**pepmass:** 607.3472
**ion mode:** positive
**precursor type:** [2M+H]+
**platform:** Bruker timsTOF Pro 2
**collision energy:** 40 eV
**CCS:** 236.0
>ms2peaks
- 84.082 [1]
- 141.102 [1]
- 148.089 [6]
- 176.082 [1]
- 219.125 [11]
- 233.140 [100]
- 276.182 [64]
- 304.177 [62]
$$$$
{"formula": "C15H21N5O2", "precursor_ion": "C30H43N10O4+", "smiles": "n1cc(-c2cc(CN3CCCNC(=O)C3C)on2)c(C)n1C"}
